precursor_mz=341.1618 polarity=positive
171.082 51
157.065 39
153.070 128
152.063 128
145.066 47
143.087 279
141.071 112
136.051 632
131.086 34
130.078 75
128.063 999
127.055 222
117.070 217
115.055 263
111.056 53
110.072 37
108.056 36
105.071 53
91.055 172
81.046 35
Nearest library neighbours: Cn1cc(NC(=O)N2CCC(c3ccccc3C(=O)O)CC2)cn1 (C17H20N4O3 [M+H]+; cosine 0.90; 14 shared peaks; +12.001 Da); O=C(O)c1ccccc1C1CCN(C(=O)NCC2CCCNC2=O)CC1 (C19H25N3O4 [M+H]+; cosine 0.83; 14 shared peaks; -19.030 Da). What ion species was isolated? [M+H]+. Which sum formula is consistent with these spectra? C18H20N4O3. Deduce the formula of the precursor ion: C18H21N4O3+. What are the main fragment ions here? 152.063 C12H8+; 143.087 C11H11+; 136.051 C6H6N3O+; 128.063 C10H8+; 127.055 C10H7+; 117.070 C9H9+; 115.055 C9H7+; 91.055 C7H7+. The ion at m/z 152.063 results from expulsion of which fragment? C6H13N4O3. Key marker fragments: 91.055 = benzyl/tropylium. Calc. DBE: 11. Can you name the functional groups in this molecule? carboxylic acid, urea, benzene ring, piperidine. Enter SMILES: C1CN(C(=O)Nc2ccnnc2C)CCC1c1ccccc1C(=O)O. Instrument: Bruker timsTOF Pro 2. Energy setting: 60 eV. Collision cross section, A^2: 187.9.
